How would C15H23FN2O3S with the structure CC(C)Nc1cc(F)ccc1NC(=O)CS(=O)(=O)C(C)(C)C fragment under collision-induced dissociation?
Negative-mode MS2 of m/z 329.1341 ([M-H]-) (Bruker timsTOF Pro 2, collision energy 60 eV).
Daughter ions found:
63.963 <400> [O2S-]
77.978 <93> [CH2O2S-]
78.987 <999> [CH3O2S-]
131.024 <21> [C7H3N2O-]
135.034 <29>
149.050 <84>
150.020 <25>
150.023 <84>
150.027 <52>
151.030 <300>
